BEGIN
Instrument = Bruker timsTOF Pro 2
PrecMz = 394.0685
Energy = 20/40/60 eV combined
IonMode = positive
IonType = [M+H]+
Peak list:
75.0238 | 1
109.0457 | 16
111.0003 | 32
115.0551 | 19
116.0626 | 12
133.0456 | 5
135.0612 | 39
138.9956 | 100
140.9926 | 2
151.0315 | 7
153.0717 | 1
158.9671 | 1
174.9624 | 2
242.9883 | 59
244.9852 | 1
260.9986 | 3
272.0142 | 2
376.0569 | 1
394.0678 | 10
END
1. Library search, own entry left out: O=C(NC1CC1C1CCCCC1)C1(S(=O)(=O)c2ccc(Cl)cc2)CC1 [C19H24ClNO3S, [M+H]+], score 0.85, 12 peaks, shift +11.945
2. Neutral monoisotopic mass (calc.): 393.0602
3. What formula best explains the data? C19H17ClFNO3S
4. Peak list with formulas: 242.9883 C10H8ClO3S+; 135.0612 C9H8F+; 133.0456 C9H6F+; 109.0457 C7H6F+
5. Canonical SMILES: c1cc(S(=O)(=O)C2(C(=O)NC3CC3c3ccc(F)cc3)CC2)ccc1Cl
